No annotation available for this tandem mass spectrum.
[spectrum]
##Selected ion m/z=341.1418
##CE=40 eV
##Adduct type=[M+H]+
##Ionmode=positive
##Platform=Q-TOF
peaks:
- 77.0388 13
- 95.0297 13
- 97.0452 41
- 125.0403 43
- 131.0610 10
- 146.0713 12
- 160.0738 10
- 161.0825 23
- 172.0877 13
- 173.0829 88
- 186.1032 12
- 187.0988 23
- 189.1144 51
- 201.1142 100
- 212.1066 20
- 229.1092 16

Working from [M+H]+: M = 341.1418 - 1.0073 = 340.1345 Da.
Elemental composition C18H17FN4O2 (+2.9 ppm, RDBE 12), picked from 59 formulas within 10 ppm.
Fragment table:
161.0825 C8H9N4+, loss of C10H9FO2
125.0403 C7H6FO+, loss of C11H12N4O
97.0452 C6H6F+, loss of C12H12N4O2
95.0297 C6H4F+, loss of C12H14N4O2
77.0388 C6H5+, loss of C12H13FN4O2; phenyl
Substructure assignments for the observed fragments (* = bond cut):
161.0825 *Nc1ccccc1-c1nncn1*
125.0403 *COc1ccccc1F
97.0452 *c1ccccc1F
95.0297 *c1ccccc1F
The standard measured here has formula C18H17FN4O2 and structure CCn1cnnc1-c1ccccc1NC(=O)COc1ccccc1F.
